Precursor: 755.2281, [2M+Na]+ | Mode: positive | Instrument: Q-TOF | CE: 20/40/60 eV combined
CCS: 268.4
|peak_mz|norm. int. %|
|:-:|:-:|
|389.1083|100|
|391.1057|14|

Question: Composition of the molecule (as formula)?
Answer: C16H22N4O2S2
Question: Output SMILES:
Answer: CCOc1ccccc1Nc1nnc(SCC(=O)NC(C)(C)C)s1
